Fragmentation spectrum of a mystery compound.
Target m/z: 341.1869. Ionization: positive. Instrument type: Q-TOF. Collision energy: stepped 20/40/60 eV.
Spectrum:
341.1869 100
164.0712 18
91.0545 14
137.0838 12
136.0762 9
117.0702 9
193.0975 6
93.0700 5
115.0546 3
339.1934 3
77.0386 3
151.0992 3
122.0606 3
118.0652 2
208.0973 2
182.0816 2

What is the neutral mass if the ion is [M+H]+? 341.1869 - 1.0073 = 340.1796 Da.
42 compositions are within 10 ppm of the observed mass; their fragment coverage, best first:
C17H25FN2O4 -0.6 ppm, 97%
C13H24N8OS +0.7 ppm, 97%
C20H24N2O3 +2.7 ppm, 97%
C15H25ClN6O +5.3 ppm, 97%
Coverage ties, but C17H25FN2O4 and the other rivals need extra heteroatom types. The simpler C20H24N2O3 is right (+2.7 ppm; RDBE 10).
Consistent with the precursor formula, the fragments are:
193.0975 C10H13N2O2+, loss of C10H12O
164.0712 C9H10NO2+, loss of C11H15NO
137.0838 C8H11NO+, loss of C12H14NO2
136.0762 C8H10NO+, loss of C12H15NO2
117.0702 C9H9+, loss of C11H16N2O3
93.0700 C7H9+, loss of C13H16N2O3
91.0545 C7H7+, loss of C13H18N2O3; benzyl/tropylium
Pieces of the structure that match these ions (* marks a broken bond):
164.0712 *C(=O)c1cc(O)nc(C(C)C)c1
137.0838 *c1cc(O)nc(C(C)C)c1
136.0762 *c1cc(O)nc(C(C)C)c1
117.0702 *CC(*)Cc1ccccc1
Record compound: 4-(2-benzylmorpholine-4-carbonyl)-6-(propan-2-yl)pyridin-2-ol [C20H24N2O3] CC(C)c1cc(C(=O)N2CCOC(Cc3ccccc3)C2)cc(O)n1
The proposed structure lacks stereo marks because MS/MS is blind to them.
